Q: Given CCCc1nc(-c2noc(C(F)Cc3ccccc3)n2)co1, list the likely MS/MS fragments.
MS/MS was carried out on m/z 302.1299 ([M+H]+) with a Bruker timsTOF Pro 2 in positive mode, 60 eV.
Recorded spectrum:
```text
m/z 156.068: 23 = C10H8N2+
m/z 140.050: 39
m/z 133.046: 52
m/z 130.066: 89
m/z 129.058: 24
m/z 128.050: 53
m/z 123.061: 89 = C8H8F+
m/z 115.055: 284
m/z 109.045: 23
m/z 103.055: 1000
m/z 102.047: 60
m/z 77.039: 525 = C6H5+
```
